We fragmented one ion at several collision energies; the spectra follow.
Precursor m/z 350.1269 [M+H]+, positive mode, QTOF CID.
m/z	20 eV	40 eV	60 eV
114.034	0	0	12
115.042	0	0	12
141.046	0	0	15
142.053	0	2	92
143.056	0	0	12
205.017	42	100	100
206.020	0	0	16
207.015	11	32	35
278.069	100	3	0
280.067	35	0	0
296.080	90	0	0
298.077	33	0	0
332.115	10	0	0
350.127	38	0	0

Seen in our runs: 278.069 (C13H13ClN3O2+) tops the low-energy scan, 205.017 (C10H6ClN2O+) tops the high-energy scan.
Identify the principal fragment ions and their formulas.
332.115 C17H19ClN3O2+, 296.080 C13H15ClN3O3+, 278.069 C13H13ClN3O2+, 205.017 C10H6ClN2O+, 142.053 C9H6N2+
Best-fit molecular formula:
C17H20ClN3O3
Putative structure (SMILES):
O=C(NCC(O)COCC1CC1)c1ccn(-c2cccc(Cl)c2)n1
Library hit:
1-(3-chlorophenyl)-N-[3-(cyclopropylmethoxy)-2-hydroxypropyl]-1H-pyrazole-3-carboxamide
